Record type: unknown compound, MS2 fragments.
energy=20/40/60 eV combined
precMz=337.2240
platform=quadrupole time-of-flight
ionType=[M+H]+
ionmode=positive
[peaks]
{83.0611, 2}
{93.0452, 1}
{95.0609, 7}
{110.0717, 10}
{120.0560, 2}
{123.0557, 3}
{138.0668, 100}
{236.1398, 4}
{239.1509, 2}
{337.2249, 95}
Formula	C17H28N4O3
Groups	amide, methoxy, tertiary amine, pyrrolidine, pyrazole
Smiles	COC1CCN(Cc2cn(C)nc2C(=O)NC2(C)CCOCC2)C1
